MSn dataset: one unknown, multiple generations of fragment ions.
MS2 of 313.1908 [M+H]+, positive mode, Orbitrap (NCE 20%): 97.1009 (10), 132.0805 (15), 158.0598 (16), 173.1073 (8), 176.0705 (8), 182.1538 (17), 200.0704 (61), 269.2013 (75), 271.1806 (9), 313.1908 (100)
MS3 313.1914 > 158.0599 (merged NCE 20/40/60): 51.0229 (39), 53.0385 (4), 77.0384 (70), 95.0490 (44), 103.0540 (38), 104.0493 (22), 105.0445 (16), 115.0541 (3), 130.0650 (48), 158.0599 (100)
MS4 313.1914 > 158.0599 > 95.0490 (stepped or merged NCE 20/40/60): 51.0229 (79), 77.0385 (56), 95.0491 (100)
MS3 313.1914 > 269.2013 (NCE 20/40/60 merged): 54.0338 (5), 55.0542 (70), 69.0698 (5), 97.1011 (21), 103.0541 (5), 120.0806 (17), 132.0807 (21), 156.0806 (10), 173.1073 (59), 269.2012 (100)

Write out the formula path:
C19H25N2O2+ -(C9H17NO)-> C10H8NO+ -(C4HN)-> C6H7O+
C19H25N2O2+ -(CO2)-> C18H25N2+
{"formula": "C19H24N2O2", "smiles": "O=C(CCc1conc1-c1ccccc1)NCC1CCCCC1", "name": "N-(CYCLOHEXYLMETHYL)-3-(3-PHENYL-1,2-OXAZOL-4-YL)PROPANAMIDE"}
